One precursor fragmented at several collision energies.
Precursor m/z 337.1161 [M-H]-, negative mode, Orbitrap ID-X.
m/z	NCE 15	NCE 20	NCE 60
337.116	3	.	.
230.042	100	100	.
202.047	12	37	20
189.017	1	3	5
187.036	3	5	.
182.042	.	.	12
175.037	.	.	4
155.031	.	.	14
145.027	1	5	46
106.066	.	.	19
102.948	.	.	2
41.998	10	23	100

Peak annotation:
182.042 C9H6F2NO-, 155.031 C8H5F2O-, 145.027 C7H4F3-, 106.066 C7H8N-, 41.998 CNO-
What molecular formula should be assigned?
C17H17F3N2O2
Deduced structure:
Cc1ccc(NC(=O)NCC(O)c2ccc(C(F)(F)F)cc2)cc1
